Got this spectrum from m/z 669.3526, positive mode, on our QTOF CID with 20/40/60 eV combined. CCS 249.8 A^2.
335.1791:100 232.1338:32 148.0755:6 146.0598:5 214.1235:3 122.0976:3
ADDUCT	[2M+H]+
FORMULA	C18H26N2O2S
SMILES	Cc1ccc(CN2CCSCC2)cc1NC(=O)CC1CCCO1
NAME	N-{2-methyl-5-[(thiomorpholin-4-yl)methyl]phenyl}-2-(oxolan-2-yl)acetamide
